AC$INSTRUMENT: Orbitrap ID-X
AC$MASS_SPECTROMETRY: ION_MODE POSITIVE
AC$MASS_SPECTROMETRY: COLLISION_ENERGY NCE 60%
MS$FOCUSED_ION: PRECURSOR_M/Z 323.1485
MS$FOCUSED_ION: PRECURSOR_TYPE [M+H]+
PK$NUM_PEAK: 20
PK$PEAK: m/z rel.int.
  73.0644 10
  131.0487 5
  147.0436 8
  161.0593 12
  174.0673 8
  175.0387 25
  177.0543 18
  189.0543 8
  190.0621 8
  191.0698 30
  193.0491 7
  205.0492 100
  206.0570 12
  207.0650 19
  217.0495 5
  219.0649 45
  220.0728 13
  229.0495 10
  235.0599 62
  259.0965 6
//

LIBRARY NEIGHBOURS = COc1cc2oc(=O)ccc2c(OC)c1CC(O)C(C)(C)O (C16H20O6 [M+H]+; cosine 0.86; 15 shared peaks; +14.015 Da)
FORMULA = C17H22O6
PRECURSOR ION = C17H23O6+
FRAGMENTS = 235.0599 C12H11O5+; 219.0649 C12H11O4+; 205.0492 C11H9O4+; 191.0698 C11H11O3+; 175.0387 C10H7O3+
CLASS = Phenylpropanoids and polyketides / Coumarins and derivatives
SMILES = COc1cc2oc(=O)ccc2c(OC)c1CC(O)C(C)(C)OC
NAME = 6-[(2S)-2-hydroxy-3-methoxy-3-methylbutyl]-5,7-dimethoxychromen-2-one
REPORTED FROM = Toddalia asiatica
